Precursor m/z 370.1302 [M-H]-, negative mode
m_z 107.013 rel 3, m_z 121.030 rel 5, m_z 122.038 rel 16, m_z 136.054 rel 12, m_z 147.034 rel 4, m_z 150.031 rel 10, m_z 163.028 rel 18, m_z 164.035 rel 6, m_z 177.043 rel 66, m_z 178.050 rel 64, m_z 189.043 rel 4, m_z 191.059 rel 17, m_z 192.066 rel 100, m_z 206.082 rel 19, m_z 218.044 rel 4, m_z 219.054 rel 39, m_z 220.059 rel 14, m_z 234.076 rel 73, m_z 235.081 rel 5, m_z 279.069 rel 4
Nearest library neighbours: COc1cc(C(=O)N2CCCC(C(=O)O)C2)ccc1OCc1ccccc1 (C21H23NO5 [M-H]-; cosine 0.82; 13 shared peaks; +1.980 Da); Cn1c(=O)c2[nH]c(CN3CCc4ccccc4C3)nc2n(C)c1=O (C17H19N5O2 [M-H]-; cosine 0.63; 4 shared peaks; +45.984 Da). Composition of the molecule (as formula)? C20H21NO6. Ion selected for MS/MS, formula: C20H20NO6-. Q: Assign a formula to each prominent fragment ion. 234.076 C12H12NO4-, 192.066 C10H10NO3-, 178.050 C9H8NO3-. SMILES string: COc1cc(C(=O)N2CCOC(C(=O)O)C2)ccc1OCc1ccccc1. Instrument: Bruker timsTOF Pro 2. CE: 40 eV. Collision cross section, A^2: 187.2.
